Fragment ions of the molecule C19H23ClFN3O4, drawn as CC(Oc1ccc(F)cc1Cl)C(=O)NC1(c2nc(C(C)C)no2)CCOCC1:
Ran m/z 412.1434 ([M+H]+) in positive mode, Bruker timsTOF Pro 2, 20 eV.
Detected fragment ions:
> 30 %: m/z 195.114, 412.145, 300.080
5–30 %: m/z 282.069, 165.103, 123.056, 218.039, 173.017
≤ 5 %: m/z 82.066, 100.077, 238.155, 270.071
